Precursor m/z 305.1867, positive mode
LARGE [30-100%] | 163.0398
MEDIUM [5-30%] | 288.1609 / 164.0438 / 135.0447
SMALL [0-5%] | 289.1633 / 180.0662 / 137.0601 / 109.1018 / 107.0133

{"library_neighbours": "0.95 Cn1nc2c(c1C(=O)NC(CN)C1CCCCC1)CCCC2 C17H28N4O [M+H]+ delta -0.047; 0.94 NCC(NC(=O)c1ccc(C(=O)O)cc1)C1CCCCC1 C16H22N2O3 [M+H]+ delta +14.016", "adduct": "[M+H]+", "formula": "C17H24N2O3", "precursor_ion": "C17H25N2O3+", "neutral_losses": "H3N (ammonia) to 288.1609", "rdbe": "7", "smiles": "NCC(NC(=O)c1ccc2c(c1)OCCO2)C1CCCCC1", "instrument": "Bruker timsTOF Pro 2", "collision_energy": "40 eV", "ccs": "178.6"}
